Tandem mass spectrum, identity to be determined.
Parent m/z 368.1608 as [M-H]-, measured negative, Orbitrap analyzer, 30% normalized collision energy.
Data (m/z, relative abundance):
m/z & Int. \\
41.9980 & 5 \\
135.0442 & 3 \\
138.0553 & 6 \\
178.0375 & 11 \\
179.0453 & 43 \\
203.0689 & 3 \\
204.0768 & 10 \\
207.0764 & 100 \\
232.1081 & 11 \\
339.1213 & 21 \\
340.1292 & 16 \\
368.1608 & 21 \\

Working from [M-H]-: M = 368.1608 + 1.0073 = 369.1681 Da.
5 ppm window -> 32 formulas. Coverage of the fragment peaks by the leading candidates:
C14H24N7O3P +0.7 ppm, 84%
C18H25F2N3OS -1.5 ppm, 79%
C13H20FN9O3 +2.1 ppm, 84%
C20H23N3O4 -2.1 ppm, 100%
C15H26F3N3O2S -4.6 ppm, 90%
Scoring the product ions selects C20H23N3O4 (mass error -2.1 ppm, RDBE 11).
So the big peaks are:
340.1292 C18H18N3O4-, loss of ethylene (C2H4)
339.1213 C18H17N3O4-, loss of C2H5
232.1081 C12H14N3O2-, loss of C8H8O2
207.0764 C10H11N2O3-, loss of C10H11NO
204.0768 C10H10N3O2-, loss of C10H12O2
179.0453 C8H7N2O3-, loss of C12H15NO
178.0375 C8H6N2O3-, loss of C12H16NO
Portions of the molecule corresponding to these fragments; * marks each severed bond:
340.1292 *Oc1cn2c(cc1=O)C(=O)N(CCNC(=O)c1ccccc1C)CC2
339.1213 *Oc1cn2c(cc1=O)C(=O)N(CCNC(=O)c1ccccc1C)CC2
207.0764 *N1CCn2cc(OCC)c(=O)cc2C1=O
204.0768 *NCCN1CCn2cc(*)c(=O)cc2C1=O
The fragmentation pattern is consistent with c1(=O)cc2n(cc1OCC)CCN(CCNC(=O)c1ccccc1C)C2=O, formula C20H23N3O4.
